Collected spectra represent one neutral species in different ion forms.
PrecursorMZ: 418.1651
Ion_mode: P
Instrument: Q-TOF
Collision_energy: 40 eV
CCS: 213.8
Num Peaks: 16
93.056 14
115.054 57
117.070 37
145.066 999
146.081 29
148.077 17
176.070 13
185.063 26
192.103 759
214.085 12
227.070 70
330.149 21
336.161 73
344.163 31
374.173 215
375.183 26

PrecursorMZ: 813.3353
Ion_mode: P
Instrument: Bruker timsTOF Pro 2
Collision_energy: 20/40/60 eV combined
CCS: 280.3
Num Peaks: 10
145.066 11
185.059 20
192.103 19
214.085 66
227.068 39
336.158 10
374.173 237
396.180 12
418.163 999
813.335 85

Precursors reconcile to 395.1759 from 418.1651 as [M+Na]+, 395.1730 from 813.3353 as [2M+Na]+.
formula	C23H25NO5
fragments	from the [2M+Na]+ precursor, 418.163 C23H25NNaO5+, 374.173 C22H25NNaO3+, 227.068 C12H12NaO3+, 214.085 C11H13NNaO2+
name	2-[2-(2,3-dihydro-1H-indene-5-carbonyl)-6,7-dimethoxy-1,2,3,4-tetrahydroisoquinolin-1-yl]acetic acid
smiles	COc1cc2c(cc1OC)C(CC(=O)O)N(C(=O)c1ccc3c(c1)CCC3)CC2
